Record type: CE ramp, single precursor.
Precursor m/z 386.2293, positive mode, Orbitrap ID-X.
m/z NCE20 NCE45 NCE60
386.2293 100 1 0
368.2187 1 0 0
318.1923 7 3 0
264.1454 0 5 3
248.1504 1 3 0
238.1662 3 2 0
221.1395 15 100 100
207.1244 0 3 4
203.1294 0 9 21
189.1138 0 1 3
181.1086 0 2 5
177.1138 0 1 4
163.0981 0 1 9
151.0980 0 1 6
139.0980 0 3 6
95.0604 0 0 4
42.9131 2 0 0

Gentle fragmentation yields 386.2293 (C19H28N7O2+) as the main ion, while stronger fragmentation makes 221.1395 (C11H17N4O+) the main ion.
ADDUCT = [M+H]+
FRAGMENTS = 221.1395 C11H17N4O+, 203.1294 C11H15N4+
FORMULA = C19H27N7O2
SMILES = CN(C)c1cc(N2CC(O)CC2CNC(=O)C2CC(n3ccnc3)C2)ncn1
